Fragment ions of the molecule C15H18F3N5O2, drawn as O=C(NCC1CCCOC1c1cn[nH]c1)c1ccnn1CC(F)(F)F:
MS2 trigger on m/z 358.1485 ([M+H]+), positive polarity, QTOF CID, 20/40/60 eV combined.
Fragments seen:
77.040; 3
80.050; 5
81.046; 28
94.066; 16
95.063; 6
97.066; 6 (C6H9O+)
104.050; 3
106.053; 3
107.061; 9
119.061; 4
121.077; 52
127.031; 7
135.093; 9
147.093; 26
153.103; 100
157.022; 15
165.103; 62
177.028; 35 (C6H4F3N2O+)
206.054; 2 (C7H7F3N3O+)
358.150; 15 (C15H19F3N5O2+)
